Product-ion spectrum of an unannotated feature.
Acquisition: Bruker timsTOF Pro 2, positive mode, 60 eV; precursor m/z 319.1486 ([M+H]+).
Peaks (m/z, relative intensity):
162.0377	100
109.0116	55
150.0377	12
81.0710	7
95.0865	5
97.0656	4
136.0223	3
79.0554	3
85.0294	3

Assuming [M+H]+, what neutral mass results? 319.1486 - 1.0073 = 318.1413 Da.
Of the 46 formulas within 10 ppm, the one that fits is C17H22N2O2S (+3.5 ppm, RDBE 8).
Explained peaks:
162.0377 C9H8NS+, loss of C8H15NO2
150.0377 C8H8NS+, loss of C9H15NO2
136.0223 C7H6NS+, loss of C10H17NO2
97.0656 C6H9O+, loss of C11H14N2OS
95.0865 C7H11+, loss of C10H12N2O2S
81.0710 C6H9+, loss of C11H14N2O2S
Each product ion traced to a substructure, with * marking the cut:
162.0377 *CCc1nc2ccccc2s1
150.0377 *Cc1nc2ccccc2s1
136.0223 *c1nc2ccccc2s1
97.0656 *CC1CCCCO1
Spectrum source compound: O=C(CCC1CCCCO1)NCCc1nc2ccccc2s1, C17H22N2O2S.
